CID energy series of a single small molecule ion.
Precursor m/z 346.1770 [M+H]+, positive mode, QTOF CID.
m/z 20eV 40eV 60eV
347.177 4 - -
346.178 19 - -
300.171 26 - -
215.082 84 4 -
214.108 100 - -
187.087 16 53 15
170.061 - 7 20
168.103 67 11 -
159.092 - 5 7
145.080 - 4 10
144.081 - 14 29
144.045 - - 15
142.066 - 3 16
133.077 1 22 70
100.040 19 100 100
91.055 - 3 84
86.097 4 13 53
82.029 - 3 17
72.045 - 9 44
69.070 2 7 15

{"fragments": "300.171 C17H22N3O2+; 215.082 C12H11N2O2+; 187.087 C11H11N2O+; 170.061 C11H8NO+; 168.103 C9H14NO2+; 144.045 C9H6NO+; 133.077 C8H9N2+; 100.040 C4H6NO2+", "formula": "C18H23N3O4", "smiles": "Cc1ccc(-c2noc(CCC(=O)NC(C(=O)O)C(C)(C)C)n2)cc1", "name": "3,3-dimethyl-2-{3-[3-(4-methylphenyl)-1,2,4-oxadiazol-5-yl]propanamido}butanoic acid"}
